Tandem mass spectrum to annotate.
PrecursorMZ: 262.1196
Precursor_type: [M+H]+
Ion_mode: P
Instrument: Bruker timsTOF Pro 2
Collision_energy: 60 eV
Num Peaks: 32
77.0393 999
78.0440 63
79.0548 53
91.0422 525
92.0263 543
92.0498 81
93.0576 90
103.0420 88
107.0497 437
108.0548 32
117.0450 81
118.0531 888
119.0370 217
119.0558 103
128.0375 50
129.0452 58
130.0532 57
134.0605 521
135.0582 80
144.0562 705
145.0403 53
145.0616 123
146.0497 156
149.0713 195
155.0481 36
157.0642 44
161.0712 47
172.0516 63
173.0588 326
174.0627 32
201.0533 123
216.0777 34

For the [M+H]+ case the neutral comes to 262.1196 - 1.0073 = 261.1123 Da.
Accurate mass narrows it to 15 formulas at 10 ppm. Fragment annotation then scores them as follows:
C13H15N3O3 +3.8 ppm, 91%
C11H12FN7 -5.7 ppm, 54%
C8H16ClN7O +7.0 ppm, 46%
C7H16N7O2P +7.7 ppm, 86%
Most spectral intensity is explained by C13H15N3O3; it sits at +3.8 ppm with RDBE 8.
Which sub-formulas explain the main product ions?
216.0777 C11H10N3O2+, loss of ethanol (C2H6O)
172.0516 C9H6N3O+, loss of C4H10O2
144.0562 C8H6N3+, loss of C5H10O3
107.0497 C7H7O+, loss of C6H9N3O2
92.0263 C4H2N3+, loss of C9H14O3
79.0548 C6H7+, loss of C7H9N3O3
77.0393 C6H5+, loss of C7H11N3O3; phenyl
Which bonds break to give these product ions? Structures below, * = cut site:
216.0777 *C(=O)c1ncn(-c2ccc(OC)cc2)c1N
172.0516 *Oc1ccc(-n2cnc(*)c2N)cc1
107.0497 *c1ccc(OC)cc1
79.0548 *c1ccc(*)cc1
The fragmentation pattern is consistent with CCOC(=O)c1ncn(-c2ccc(OC)cc2)c1N, formula C13H15N3O3.
